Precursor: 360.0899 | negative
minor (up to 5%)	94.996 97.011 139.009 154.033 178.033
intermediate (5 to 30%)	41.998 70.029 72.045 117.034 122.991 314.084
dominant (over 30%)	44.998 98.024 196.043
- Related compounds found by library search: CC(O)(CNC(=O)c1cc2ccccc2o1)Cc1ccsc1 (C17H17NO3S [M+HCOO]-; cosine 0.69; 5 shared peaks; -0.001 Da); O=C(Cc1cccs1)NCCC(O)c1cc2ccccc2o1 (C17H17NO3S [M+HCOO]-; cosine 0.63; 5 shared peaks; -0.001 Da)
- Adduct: [M+HCOO]-
- Neutral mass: 315.0929
- Formula: C17H17NO3S
- What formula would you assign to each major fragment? 196.043 C9H10NO2S-; 117.034 C8H5O-; 98.024 C4H4NO2-
- Structure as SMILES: CC(O)(CNC(=O)Cc1ccsc1)c1cc2ccccc2o1
- MS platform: Orbitrap ID-X, MSn scans merged into one pseudo-MS2
- Which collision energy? NCE 15/20/40/60 merged
